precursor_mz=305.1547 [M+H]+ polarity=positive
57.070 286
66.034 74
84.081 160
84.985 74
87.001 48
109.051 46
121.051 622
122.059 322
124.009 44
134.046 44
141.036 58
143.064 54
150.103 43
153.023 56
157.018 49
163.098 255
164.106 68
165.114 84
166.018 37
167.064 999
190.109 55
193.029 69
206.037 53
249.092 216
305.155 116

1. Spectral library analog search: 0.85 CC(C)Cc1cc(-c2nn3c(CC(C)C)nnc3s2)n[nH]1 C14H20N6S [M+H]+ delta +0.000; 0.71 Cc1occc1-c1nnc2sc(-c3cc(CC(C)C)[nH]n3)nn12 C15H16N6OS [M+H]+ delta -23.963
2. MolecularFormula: C14H20N6S
3. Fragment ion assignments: 249.092 C10H13N6S+; 206.037 C7H6N6S+; 193.029 C6H5N6S+; 66.034 C4H4N+; 57.070 C4H9+
4. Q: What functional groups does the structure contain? pyrazole
5. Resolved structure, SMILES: CC(C)Cc1cc(-c2nn3c(C(C)(C)C)nnc3s2)n[nH]1
6. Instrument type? Orbitrap ID-X
7. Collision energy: NCE 60
